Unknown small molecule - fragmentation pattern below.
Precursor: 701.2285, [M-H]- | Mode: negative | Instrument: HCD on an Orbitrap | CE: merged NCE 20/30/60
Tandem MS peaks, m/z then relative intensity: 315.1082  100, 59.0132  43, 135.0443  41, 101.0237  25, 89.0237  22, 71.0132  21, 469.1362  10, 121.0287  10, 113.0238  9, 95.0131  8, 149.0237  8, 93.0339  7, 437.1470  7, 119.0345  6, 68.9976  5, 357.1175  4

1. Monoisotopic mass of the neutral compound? 702.2371
2. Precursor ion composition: C31H41O18-
3. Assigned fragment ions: 315.1082 C14H19O8-, 135.0443 C8H7O2-, 121.0287 C7H5O2-, 113.0238 C5H5O3-, 101.0237 C4H5O3-, 89.0237 C3H5O3-, 71.0132 C3H3O2-, 59.0132 C2H3O2-
4. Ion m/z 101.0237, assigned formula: C4H5O3-
5. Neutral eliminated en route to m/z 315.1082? C17H22O10
6. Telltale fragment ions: 113.0238 = hexuronic-acid or hexose ring fragment; 59.0132 = acetate or sugar cross-ring ion
7. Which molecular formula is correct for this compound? C31H42O18
8. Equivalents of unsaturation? 11
9. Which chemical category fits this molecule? Lipids and lipid-like molecules / Saccharolipids
10. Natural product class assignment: Terpenoids; Monoterpenoids
11. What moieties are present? ester; phenol; alcohol; methoxy; glycoside; benzene ring
12. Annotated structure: C1(O)C(O)C(COC(=O)CC2C(C(=O)OC)=COC(OC3OC(CO)C(O)C(O)C3O)C2=CC)OC(OCCc2ccc(O)c(O)c2)C1O
13. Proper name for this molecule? Neonuezhenide
